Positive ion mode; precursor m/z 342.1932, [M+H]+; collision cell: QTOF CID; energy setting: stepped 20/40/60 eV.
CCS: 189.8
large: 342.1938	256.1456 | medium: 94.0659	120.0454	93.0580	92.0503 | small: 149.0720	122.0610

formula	C18H23N5O2
smiles	COCc1n[nH]c(C2CN(C(=O)c3ccnc(C)c3)CC2C2CC2)n1
